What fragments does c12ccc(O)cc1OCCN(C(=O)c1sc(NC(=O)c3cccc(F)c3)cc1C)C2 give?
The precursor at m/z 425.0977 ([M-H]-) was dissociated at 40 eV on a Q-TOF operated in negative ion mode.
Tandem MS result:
strong (>30%): 121.029 234.040 303.063
medium (5-30%): 273.051
CCS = 204.6
